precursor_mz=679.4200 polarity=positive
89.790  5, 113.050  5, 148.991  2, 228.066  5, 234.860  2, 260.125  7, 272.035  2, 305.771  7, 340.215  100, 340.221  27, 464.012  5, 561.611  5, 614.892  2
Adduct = [2M+H]+
Neutral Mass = 339.2059
Formula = C19H25N5O
Precursor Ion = C38H51N10O2+
Instrument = Bruker timsTOF Pro 2
Collision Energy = 40 eV
Ccs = 288.6
